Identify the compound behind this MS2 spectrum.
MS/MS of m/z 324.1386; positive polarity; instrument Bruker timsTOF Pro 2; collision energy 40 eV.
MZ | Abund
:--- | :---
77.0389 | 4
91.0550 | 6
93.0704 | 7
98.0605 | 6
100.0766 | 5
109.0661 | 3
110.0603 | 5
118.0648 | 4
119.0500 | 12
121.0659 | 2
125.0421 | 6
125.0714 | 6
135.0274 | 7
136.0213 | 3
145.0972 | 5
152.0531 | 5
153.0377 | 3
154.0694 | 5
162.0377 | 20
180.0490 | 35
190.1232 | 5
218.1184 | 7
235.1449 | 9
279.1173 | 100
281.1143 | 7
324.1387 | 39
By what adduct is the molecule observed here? [M+H]+
Neutral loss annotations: CH3NO (formamide (or NH3 + CO)) to 279.1173
Which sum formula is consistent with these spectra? C15H21N3O3S
Connectivity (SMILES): C1CCCC1c1ncsc1C(=O)N1CCC(O)(C(N)=O)CC1
